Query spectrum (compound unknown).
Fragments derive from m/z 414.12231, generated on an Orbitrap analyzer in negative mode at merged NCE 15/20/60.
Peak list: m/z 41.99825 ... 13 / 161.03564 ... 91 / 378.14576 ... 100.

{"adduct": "[M+Cl]-", "formula": "C21H21N3O4", "rdbe": "13", "smiles": "COc1cccc(C2(NC(=O)CCn3c(=O)[nH]c(=O)c4ccccc43)CC2)c1"}
